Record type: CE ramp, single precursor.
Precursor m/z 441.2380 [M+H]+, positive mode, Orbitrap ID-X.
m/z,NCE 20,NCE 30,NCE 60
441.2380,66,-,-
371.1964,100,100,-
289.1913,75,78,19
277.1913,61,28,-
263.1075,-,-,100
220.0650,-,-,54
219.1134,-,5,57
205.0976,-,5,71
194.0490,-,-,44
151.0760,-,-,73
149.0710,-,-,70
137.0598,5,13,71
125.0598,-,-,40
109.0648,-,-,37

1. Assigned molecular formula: C25H32N2O5
2. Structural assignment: COc1cccc(OCC(=O)Nc2ccc3c(c2)N(CCC(C)C)C(=O)C(C)(C)CO3)c1
